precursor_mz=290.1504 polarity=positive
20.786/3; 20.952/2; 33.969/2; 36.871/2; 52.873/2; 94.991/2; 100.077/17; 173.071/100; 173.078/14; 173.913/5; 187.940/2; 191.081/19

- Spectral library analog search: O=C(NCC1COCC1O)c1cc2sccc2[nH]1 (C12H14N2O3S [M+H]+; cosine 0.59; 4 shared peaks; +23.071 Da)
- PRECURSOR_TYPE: [M+H]+
- How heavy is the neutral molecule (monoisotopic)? 289.1426
- Composition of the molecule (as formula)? C15H19N3O3
- What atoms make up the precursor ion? C15H20N3O3+
- functional_groups: ester, amide, benzene ring, imidazole
- Give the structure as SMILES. Cc1nc2cc(C(=O)OCCC(=O)N(C)C)ccc2n1C
- MS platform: Bruker timsTOF Pro 2
- CE: 20 eV
- CCS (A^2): 225.2
